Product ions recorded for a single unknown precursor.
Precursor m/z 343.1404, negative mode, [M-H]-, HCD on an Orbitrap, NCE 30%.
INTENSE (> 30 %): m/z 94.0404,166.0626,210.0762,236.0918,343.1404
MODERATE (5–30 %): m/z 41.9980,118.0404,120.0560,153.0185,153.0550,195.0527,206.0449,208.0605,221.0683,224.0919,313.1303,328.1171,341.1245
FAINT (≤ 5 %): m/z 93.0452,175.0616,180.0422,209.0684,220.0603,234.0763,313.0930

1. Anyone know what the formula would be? C17H20N4O4
2. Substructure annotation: amide; methoxy; benzene ring
3. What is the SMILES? COc1cc(C(=O)NC2CN(c3cnccn3)C2)cc(OC)c1OC
